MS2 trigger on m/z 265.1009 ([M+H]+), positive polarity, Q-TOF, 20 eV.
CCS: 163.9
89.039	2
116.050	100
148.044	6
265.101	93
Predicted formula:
C13H16N2O2S
Output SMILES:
N#Cc1ccc(CN2CCCS(=O)(=O)CC2)cc1
